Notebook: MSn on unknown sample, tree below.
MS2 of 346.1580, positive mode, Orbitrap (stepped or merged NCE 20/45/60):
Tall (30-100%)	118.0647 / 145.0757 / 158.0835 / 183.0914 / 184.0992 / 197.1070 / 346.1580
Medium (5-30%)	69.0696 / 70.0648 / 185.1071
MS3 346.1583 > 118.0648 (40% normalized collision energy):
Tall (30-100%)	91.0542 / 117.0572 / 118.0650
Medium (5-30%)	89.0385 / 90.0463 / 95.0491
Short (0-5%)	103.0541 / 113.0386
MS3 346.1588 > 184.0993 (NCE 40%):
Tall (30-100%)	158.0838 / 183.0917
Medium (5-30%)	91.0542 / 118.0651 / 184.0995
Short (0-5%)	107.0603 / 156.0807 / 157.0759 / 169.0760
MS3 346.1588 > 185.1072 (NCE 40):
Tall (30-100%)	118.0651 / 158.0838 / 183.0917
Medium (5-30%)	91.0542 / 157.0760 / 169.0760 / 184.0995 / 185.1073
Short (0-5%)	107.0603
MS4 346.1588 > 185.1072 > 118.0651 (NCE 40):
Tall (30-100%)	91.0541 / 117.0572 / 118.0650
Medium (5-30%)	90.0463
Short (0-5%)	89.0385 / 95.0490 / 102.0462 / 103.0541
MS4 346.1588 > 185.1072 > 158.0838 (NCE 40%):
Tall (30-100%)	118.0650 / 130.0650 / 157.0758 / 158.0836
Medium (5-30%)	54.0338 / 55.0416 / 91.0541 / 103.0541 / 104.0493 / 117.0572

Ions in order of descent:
C18H24N3O2S+ -(C6H12NO2S)-> C12H12N2+
C18H24N3O2S+ -(C6H11NO2S)-> C12H13N2+ -(C2H3)-> C10H10N2+
ADDUCT	[M+H]+
FORMULA	C18H23N3O2S
SMILES	O=S(=O)(CCC1CC1)N1CCCC1c1ncc(-c2ccccc2)[nH]1
